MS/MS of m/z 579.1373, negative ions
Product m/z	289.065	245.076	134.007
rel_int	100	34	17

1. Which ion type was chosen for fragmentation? [2M-H]-
2. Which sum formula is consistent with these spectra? C14H14N2O3S
3. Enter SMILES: O=C(O)C1CCCN(C(=O)c2cnc3ccsc3c2)C1
4. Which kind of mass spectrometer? Bruker timsTOF Pro 2
5. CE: stepped 20/40/60 eV
6. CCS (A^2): 226.5
